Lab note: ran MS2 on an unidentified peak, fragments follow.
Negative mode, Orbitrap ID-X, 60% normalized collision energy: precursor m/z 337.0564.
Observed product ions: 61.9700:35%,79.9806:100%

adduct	[M+Cl]-
formula	C11H18N4O2S2
smiles	NS(=O)(=O)CC1CCCN(c2nc(C3CC3)ns2)C1
